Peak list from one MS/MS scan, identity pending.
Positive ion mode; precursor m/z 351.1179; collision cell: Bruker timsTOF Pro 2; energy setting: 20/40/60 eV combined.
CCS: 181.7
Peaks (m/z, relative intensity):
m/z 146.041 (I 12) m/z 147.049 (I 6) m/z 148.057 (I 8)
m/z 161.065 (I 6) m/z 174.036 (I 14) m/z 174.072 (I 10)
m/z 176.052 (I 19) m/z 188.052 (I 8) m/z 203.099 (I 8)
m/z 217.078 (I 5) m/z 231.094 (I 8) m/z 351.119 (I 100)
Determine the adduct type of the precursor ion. [M+H]+
Which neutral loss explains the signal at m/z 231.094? C4H8O2S
Empirical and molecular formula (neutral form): C17H19FN2O3S
Name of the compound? 4-(6-fluoroquinoline-3-carbonyl)-7,7-dimethyl-1lambda6,4-thiazepane-1,1-dione
Any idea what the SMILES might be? CC1(C)CCN(C(=O)c2cnc3ccc(F)cc3c2)CCS1(=O)=O
